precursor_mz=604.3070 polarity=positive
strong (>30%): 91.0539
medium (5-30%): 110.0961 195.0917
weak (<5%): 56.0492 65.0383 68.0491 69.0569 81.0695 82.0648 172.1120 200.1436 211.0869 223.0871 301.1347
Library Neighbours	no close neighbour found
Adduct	[M+H]+
Formula	C40H37N5O
Diagnostic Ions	91.0539 = benzyl/tropylium
Name	Deltarasin
Smiles	c1ccc(Cn2c(-c3ccc(OCC(C4CCNCC4)n4c(-c5ccccc5)nc5ccccc54)cc3)nc3ccccc32)cc1
Instrument	Orbitrap ID-X
Collision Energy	NCE 60%
